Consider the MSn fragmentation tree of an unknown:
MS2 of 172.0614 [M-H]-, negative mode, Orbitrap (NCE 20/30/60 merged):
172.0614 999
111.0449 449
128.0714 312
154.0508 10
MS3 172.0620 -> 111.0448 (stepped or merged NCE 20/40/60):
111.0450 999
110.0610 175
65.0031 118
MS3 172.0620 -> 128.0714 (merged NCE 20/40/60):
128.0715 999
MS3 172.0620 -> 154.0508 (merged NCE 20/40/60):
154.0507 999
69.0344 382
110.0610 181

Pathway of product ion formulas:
C7H10NO4- -(CH3NO2)-> C6H7O2-
C7H10NO4- -(CO2)-> C6H10NO2-
C7H10NO4- -(H2O)-> C7H8NO3-
Formula: C7H11NO4
SMILES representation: NC1(C(=O)O)CCC(C(=O)O)C1
Known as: trans-ACPD
